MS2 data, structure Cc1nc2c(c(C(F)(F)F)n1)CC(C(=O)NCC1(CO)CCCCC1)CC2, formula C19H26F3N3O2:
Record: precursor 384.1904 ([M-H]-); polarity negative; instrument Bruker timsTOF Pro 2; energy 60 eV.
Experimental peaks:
mz:111.0823 ab:15 | mz:134.0433 ab:6 | mz:154.0531 ab:5 | mz:155.0605 ab:18 | mz:155.0650 ab:5 | mz:175.0677 ab:100 | mz:193.0582 ab:7 | mz:195.0739 ab:88
CCS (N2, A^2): 189.6
